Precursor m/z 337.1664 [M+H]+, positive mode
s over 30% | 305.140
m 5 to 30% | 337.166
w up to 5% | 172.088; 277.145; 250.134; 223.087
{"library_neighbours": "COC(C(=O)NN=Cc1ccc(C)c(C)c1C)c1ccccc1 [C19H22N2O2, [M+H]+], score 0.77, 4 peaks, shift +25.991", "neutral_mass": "336.1586", "formula": "C19H20N4O2", "fragments": "305.140 C18H17N4O+", "neutral_losses": "CH4O (methanol) to 305.140", "smiles": "COC(=O)c1cc(NCc2cn(C)nc2-c2cccnc2)ccc1C", "instrument": "Bruker timsTOF Pro 2", "collision_energy": "20 eV", "ccs": "176.2"}
